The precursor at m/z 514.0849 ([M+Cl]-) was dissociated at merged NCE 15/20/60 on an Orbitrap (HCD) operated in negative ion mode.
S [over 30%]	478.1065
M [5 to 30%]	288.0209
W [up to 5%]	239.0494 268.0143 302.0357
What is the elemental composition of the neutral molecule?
C24H19ClFN5O3
Which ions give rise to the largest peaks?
478.1065 C24H18ClFN5O3-
Compound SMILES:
N#Cc1ccc(Cn2nc(-c3cc(Cl)c(NCC(O)CO)nc3F)c3ccccc3c2=O)cc1
Exam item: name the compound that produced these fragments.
HBV-IN-4
